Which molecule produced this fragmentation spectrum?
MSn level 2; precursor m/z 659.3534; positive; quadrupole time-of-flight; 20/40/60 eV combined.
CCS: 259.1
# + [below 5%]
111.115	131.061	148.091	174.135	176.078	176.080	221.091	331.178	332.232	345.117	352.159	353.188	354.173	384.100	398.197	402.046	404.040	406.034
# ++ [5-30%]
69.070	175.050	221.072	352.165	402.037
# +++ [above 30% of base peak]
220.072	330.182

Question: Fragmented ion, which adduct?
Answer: [2M+H]+
Question: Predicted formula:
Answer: C18H23N3O3
Question: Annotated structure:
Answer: CC1CCCC(NC(=O)COc2nnc(-c3ccccc3)o2)C1C
